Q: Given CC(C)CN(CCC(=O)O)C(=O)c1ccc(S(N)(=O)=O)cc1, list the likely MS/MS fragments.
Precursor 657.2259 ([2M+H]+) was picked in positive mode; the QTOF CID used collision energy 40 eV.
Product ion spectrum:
TALL (> 30 %): m/z 329.116
MEDIUM (5–30 %): m/z 86.098, 184.005
Ion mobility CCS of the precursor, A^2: 240.6
